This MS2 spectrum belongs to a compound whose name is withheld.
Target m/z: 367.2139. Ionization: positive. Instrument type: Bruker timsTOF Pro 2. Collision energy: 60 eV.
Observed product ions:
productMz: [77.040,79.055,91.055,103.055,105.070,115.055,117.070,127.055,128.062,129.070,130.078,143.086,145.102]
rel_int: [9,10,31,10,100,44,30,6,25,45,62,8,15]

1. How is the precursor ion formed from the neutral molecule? [M+H]+
2. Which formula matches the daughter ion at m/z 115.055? C9H7+
3. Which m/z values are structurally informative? 91.055 = benzyl/tropylium, 77.040 = phenyl
4. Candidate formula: C21H26N4O2
5. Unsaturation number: 11
6. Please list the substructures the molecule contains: amide; benzene ring
7. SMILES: Cc1ccccc1C1CC(N(C(=O)c2cn(C3CCOC3)nn2)C2CC2)C1
8. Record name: N-cyclopropyl-N-[3-(2-methylphenyl)cyclobutyl]-1-(oxolan-3-yl)-1H-1,2,3-triazole-4-carboxamide
